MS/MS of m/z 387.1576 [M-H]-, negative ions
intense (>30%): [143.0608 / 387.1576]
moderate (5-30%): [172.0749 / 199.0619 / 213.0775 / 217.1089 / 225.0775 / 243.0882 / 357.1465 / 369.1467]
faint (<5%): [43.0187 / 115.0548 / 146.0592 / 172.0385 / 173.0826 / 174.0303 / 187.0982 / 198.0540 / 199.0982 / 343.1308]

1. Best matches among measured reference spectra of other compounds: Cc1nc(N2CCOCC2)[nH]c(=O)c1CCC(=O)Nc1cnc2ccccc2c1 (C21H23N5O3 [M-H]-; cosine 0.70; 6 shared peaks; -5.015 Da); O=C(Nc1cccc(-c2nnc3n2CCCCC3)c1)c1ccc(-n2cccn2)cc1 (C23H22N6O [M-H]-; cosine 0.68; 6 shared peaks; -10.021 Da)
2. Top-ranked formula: C21H20N6O2
3. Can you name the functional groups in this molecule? amide, benzene ring, morpholine, imidazole, pyrazole
4. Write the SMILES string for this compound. O=C(Nc1ccc2nc(N3CCOCC3)[nH]c2c1)c1cn[nH]c1-c1ccccc1
5. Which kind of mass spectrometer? Orbitrap ID-X
6. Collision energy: stepped or merged NCE 20/45/60
